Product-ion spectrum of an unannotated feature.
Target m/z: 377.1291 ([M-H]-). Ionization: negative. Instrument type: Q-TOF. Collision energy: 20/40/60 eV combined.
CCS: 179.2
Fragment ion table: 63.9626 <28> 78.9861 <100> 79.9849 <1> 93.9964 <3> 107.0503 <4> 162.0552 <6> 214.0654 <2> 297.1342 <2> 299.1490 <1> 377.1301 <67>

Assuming [M-H]-, what neutral mass results? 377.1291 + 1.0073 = 378.1364 Da.
Within 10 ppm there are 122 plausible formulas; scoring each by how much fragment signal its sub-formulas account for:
C9H24ClFN8O3S -0.2 ppm, 96%
C17H22N4O4S +0.5 ppm, 99%
C10H22N10O2S2 -1.3 ppm, 99%
C14H23FN4O5S -2.5 ppm, 100%
C12H23ClN8O2S +2.8 ppm, 99%
Fragment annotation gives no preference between C17H22N4O4S and C14H23FN4O5S; C17H22N4O4S is the formula (+0.5 ppm, RDBE 9).
Main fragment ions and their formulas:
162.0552 C9H8NO2-, loss of C8H13N3O2S
107.0503 C7H7O-, loss of C10H14N4O3S
78.9861 CH3O2S-, loss of C16H18N4O2
63.9626 O2S-, loss of C17H21N4O2
Spectrum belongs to N-[2-(3-hydroxyphenyl)ethyl]-5-methanesulfonyl-1-methyl-1H,4H,5H,6H,7H-pyrazolo[4,3-c]pyridine-4-carboxamide (C17H22N4O4S); structure given as c1ccc(CCNC(=O)C2c3cnn(C)c3CCN2S(C)(=O)=O)cc1O.
